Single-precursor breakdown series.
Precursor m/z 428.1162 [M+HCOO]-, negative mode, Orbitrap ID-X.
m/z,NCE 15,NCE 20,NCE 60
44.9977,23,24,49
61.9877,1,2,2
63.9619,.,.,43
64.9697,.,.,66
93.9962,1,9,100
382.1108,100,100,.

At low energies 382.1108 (C16H21ClN5O2S-) dominates the spectrum; 93.9962 (CH4NO2S-) does so at high energies.
Annotated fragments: 382.1108 C16H21ClN5O2S-; 93.9962 CH4NO2S-; 64.9697 HO2S-; 63.9619 O2S-
Formula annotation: C16H22ClN5O2S
Q: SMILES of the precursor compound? CNS(=O)(=O)C1CCN(Cc2nnc(-c3ccc(Cl)cc3)n2C)CC1
